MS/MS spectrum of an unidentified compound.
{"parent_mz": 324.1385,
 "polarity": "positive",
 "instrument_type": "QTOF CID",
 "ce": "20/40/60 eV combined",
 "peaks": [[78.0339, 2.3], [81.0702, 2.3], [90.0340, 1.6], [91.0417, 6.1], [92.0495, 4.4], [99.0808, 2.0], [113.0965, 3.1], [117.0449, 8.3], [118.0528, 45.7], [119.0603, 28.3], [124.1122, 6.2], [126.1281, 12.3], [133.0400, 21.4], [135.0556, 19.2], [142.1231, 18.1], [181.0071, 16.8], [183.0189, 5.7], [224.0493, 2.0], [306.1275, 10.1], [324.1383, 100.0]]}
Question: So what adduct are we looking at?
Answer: [M+H]+
Question: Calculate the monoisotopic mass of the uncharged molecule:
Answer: 323.1304
Question: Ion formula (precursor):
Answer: C15H22N3O3S+
Question: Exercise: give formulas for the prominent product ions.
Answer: 142.1231 C8H16NO+; 119.0603 C7H7N2+; 118.0528 C7H6N2+
Question: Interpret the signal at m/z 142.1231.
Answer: C8H16NO+
Question: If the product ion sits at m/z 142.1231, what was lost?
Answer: C7H6N2O2S
Question: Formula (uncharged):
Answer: C15H21N3O3S
Question: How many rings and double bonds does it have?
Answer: 7
Question: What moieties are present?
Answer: alcohol; sulfonamide; pyridine
Question: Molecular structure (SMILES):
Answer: CC1(C)CC(O)CCN(S(=O)(=O)c2c[nH]c3ncccc23)C1
